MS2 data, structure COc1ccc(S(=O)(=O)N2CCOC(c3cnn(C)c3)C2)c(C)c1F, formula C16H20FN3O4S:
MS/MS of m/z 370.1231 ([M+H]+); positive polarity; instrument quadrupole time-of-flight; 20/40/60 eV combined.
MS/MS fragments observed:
(83.060,14) = C4H7N2+, (91.055,5) = C7H7+, (95.061,14) = C5H7N2+, (96.037,8) = C6H5F+, (107.061,13) = C6H7N2+, (109.045,18) = C7H6F+, (109.076,17) = C6H9N2+, (111.056,13) = C5H7N2O+, (121.077,7), (124.032,8), (125.071,5) = C6H9N2O+, (136.087,50) = C7H10N3+, (139.056,56) = C8H8FO+, (150.103,15) = C8H12N3+, (155.051,20), (166.098,11) = C8H12N3O+, (167.106,100), (203.018,18) = C8H8FO3S+, (246.060,10) = C10H13FNO3S+, (370.124,67) = C16H21FN3O4S+
Ion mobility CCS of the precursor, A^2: 184.0
